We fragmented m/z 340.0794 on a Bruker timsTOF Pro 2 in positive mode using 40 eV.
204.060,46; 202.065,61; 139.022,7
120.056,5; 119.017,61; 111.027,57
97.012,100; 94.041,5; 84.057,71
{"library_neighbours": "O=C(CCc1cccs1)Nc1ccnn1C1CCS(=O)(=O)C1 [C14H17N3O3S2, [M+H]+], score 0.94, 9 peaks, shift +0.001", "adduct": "[M+H]+", "candidate_formulas": "C11H18NO9P (+0.6 ppm), C14H17N3O3S2 (+2.9 ppm), C13H12F2N5O2P (+7.2 ppm), C11H19ClFN5S2 (-9.8 ppm); 92 CHNOPSFCl formulas within 10 ppm", "formula": "C14H17N3O3S2", "fragments": "119.017 C4H7O2S+; 97.012 C5H5S+; 84.057 C3H6N3+", "smiles": "O=C(CCc1ccsc1)Nc1ccnn1C1CCS(=O)(=O)C1"}
